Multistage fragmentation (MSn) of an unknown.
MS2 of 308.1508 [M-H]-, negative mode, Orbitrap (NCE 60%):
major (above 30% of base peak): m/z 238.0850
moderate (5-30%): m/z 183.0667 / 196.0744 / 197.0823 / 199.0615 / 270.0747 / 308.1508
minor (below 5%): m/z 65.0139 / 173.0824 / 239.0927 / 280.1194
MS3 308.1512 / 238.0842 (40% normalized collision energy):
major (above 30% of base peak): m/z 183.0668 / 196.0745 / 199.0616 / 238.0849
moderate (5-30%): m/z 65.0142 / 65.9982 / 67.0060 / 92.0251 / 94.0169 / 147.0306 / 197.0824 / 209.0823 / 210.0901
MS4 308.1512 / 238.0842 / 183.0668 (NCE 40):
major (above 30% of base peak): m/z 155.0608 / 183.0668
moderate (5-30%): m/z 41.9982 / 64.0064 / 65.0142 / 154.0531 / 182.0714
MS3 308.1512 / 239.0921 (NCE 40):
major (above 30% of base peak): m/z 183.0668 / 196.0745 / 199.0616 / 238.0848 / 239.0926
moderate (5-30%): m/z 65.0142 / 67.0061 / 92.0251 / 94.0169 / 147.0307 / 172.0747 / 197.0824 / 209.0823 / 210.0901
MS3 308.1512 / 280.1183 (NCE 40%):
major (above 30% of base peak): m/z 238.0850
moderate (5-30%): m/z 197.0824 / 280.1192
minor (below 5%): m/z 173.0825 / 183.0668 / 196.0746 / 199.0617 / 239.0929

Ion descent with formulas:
C17H18N5O-, minus C4H8N gives C13H10N4O-, minus C3H3O gives C10H7N4-
C17H18N5O-, minus C4H7N gives C13H11N4O-
C17H18N5O-, minus C2H4 gives C15H14N5O-
Top-ranked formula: C17H19N5O. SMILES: Cc1cccc(-c2nc3nc(CN4CCCC4)cc(=O)n3[nH]2)c1. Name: 2-(3-METHYLPHENYL)-5-[(PYRROLIDIN-1-YL)METHYL]-4H,7H-[1,2,4]TRIAZOLO[1,5-A]PYRIMIDIN-7-ONE.
